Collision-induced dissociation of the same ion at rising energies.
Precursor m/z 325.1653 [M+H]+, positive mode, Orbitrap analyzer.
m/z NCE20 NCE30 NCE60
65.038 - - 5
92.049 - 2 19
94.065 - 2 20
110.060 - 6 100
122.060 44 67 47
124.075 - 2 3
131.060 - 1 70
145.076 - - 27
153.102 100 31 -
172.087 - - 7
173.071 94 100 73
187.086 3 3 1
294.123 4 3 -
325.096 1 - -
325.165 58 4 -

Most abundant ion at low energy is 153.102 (C8H13N2O+); at high energy it is 110.060 (C6H8NO+).
Formula	C18H20N4O2
Smiles	COc1ncccc1CN(C)C(=O)CCc1nc2ccccc2[nH]1
Name	3-(1H-1,3-BENZODIAZOL-2-YL)-N-[(2-METHOXYPYRIDIN-3-YL)METHYL]-N-METHYLPROPANAMIDE
